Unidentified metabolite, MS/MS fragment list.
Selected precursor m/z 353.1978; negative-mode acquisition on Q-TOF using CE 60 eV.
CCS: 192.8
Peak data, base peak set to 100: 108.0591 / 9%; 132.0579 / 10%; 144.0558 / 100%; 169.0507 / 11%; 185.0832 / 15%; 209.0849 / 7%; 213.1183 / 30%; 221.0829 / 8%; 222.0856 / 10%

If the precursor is [M-H]-, then M = 353.1978 + 1.0073 = 354.2051 Da.
The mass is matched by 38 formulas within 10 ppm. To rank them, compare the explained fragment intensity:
C20H26N4O2 -1.4 ppm, 95%
C18H31N2O3P -6.1 ppm, 89%
C15H26N6O4 +9.9 ppm, 85%
C16H32ClFN2O3 -9.8 ppm, 83%
m/z 169.0507 -> C9H5N4- (from C20H26N4O2); no match within C18H31N2O3P.
Record: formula C20H26N4O2; mass accuracy -1.4 ppm; RDBE 10; chosen by fragment support.
What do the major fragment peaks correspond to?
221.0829 C13H9N4-, loss of C7H16O2
209.0849 C12H9N4-, loss of C8H16O2
185.0832 C10H9N4-, loss of C10H16O2
169.0507 C9H5N4-, loss of C11H20O2
144.0558 C8H6N3-, loss of C12H19NO2
Likely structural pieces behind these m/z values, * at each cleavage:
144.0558 *Nc1nc2ccccc2nc1*
The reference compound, O=C(CCC1CCOCC1)Nc1nc2ccccc2nc1N1CCCC1, has the formula C20H26N4O2.
